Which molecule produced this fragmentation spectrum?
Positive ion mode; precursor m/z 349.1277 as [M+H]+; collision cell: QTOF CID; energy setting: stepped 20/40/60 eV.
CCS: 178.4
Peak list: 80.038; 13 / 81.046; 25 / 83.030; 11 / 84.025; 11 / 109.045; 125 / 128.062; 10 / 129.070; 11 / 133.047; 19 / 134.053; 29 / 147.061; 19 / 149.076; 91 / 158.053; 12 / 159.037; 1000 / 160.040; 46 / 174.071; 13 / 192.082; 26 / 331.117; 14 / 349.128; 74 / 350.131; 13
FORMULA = C17H15F3N4O
SMILES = Cc1ccc(F)cc1C1(c2noc(-c3cc(C(F)F)n(C)n3)n2)CC1
NAME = 5-[5-(difluoromethyl)-1-methyl-1H-pyrazol-3-yl]-3-[1-(5-fluoro-2-methylphenyl)cyclopropyl]-1,2,4-oxadiazole
